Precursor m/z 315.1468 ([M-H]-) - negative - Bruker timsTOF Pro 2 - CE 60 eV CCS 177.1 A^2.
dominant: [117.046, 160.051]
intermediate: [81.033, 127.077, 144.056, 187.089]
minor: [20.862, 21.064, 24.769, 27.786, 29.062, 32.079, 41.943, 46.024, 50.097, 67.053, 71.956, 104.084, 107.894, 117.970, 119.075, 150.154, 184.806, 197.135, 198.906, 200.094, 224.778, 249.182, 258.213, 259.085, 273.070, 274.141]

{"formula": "C16H20N4O3", "smiles": "CC(C)C(C)(CC(=O)O)NC(=O)c1cc(-n2cccn2)ccn1", "name": "3,4-dimethyl-3-{[4-(1H-pyrazol-1-yl)pyridin-2-yl]formamido}pentanoic acid"}
